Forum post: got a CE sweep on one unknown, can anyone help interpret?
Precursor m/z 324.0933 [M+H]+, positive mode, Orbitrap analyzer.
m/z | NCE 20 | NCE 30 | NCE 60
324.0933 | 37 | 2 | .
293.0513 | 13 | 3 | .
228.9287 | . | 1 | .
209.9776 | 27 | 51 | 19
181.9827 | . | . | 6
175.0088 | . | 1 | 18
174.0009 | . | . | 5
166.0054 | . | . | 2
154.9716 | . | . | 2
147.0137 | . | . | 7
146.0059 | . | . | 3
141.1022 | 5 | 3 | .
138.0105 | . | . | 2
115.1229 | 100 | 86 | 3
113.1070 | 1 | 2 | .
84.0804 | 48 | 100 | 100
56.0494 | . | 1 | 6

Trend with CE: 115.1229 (C6H15N2+) dominant early, 84.0804 (C5H10N+) dominant late.
Q: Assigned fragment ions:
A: 293.0513 C14H14ClN2OS+; 209.9776 C9H5ClNOS+; 115.1229 C6H15N2+; 84.0804 C5H10N+
Q: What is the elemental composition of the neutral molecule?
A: C15H18ClN3OS
Q: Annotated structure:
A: c1(C(=O)N2CCCC(NC)C2)c[nH]cc1-c1ccc(Cl)s1
